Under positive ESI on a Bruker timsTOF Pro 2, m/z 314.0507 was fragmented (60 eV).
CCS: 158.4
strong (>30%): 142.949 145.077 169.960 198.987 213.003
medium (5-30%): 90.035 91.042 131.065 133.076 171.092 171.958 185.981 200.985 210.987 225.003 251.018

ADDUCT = [M+H]+
FORMULA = C12H16BrN3O2
SMILES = Cc1nc(N2CCCC(O)(C(N)=O)C2)ccc1Br
